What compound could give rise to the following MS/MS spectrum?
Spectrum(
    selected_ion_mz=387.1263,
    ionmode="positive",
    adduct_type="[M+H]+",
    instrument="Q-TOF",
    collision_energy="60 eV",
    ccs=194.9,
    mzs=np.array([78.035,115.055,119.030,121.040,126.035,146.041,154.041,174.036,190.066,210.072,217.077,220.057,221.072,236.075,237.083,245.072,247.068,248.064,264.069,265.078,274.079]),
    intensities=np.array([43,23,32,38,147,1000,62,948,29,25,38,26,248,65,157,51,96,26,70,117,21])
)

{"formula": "C22H15FN4O2", "smiles": "O=C(Nc1ccccn1)c1cccc(NC(=O)c2cc(F)cc3cccnc23)c1"}
